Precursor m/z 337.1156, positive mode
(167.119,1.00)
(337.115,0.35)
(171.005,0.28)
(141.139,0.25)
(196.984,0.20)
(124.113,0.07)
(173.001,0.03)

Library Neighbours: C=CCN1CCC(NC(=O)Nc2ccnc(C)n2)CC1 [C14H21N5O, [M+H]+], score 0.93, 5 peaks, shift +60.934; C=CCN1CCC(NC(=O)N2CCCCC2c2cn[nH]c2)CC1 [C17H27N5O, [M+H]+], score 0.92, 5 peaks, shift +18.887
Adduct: [M+H]+
Neutral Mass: 336.1079
Candidate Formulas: C15H20N4OS2 (+1.4 ppm), C15H14F6N2 (+6.6 ppm), C9H14F2N8O4 (-6.8 ppm), C10H18FN6O4P (-8.3 ppm); 80 CHNOPSFCl formulas within 10 ppm
Formula: C15H20N4OS2
Precursor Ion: C15H21N4OS2+
Fragments: 196.984 C7H5N2OS2+; 171.005 C6H7N2S2+; 167.119 C9H15N2O+; 141.139 C8H17N2+; 124.113 C8H14N+
Groups: tertiary amine; urea; piperidine; thiophene; thiazole
Smiles: Cc1cc2sc(NC(=O)NC3CCN(C4CC4)CC3)nc2s1
Instrument: Bruker timsTOF Pro 2
Collision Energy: 20 eV
Ccs: 183.3
